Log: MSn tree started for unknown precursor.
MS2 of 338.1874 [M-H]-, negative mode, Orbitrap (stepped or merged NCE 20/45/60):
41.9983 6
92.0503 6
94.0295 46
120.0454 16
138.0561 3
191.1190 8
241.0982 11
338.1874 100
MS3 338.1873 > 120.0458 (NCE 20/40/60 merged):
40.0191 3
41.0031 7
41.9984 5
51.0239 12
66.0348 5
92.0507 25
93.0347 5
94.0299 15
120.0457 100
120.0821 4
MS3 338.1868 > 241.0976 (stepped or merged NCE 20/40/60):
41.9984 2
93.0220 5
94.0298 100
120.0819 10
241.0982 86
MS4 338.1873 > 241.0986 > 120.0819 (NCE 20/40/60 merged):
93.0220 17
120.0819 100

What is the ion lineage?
C20H24N3O2- -(C13H18N2O)-> C7H6NO-
C20H24N3O2- -(C6H11N)-> C14H13N2O2- -(C6H3NO2)-> C8H10N-
FORMULA: C20H25N3O2
SMILES: CCc1ccc(NC(=O)c2ccc(=O)n(CCN3CCCC3)c2)cc1
NAME: N-(4-ETHYLPHENYL)-6-OXO-1-[2-(PYRROLIDIN-1-YL)ETHYL]-1,6-DIHYDROPYRIDINE-3-CARBOXAMIDE
